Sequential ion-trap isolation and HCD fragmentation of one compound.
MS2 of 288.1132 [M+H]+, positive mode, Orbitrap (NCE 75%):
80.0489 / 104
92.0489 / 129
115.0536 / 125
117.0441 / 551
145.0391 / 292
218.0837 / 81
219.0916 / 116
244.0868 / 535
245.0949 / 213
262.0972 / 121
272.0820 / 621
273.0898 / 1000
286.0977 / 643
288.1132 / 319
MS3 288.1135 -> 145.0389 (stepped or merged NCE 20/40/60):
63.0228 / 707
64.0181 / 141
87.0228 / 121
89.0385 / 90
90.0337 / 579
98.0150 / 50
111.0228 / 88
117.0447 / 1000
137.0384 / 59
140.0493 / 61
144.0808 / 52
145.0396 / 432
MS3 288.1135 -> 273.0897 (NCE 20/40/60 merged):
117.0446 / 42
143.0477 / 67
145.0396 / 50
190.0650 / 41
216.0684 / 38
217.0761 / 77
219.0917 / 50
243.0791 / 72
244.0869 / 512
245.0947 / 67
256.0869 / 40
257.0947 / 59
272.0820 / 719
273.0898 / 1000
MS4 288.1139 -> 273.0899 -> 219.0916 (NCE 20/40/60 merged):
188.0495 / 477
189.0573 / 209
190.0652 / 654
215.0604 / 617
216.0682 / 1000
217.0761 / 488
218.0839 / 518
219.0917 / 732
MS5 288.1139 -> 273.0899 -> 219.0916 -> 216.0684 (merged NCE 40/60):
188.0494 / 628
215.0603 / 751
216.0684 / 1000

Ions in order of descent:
C18H14N3O+ -(C10H9N)-> C8H5N2O+
C18H14N3O+ -(CH3)-> C17H11N3O+
Formula: C18H13N3O
Name: Parvine
Smiles: O=c1c2cnccc2cc2n1CCc1c-2[nH]c2ccccc12
Reported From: Sarcocephalus latifolius, Sarcocephalus pobeguinii, Nauclea parva and 1 more
